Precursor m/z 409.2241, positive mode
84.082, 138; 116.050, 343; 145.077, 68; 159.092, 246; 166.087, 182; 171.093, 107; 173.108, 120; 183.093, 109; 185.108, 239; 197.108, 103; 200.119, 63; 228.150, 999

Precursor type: [M+H]+
What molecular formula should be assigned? C23H28N4O3
Which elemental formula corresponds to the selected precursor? C23H29N4O3+
What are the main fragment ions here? 228.150 C14H18N3+, 185.108 C12H13N2+, 166.087 C9H12NO2+, 159.092 C10H11N2+, 116.050 C8H6N+
Putative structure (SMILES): COc1ccc(NC(=O)CN2CCCN(Cc3ccc(C#N)cc3)CC2)cc1OC
MS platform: Bruker timsTOF Pro 2
Collision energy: 40 eV
CCS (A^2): 200.8
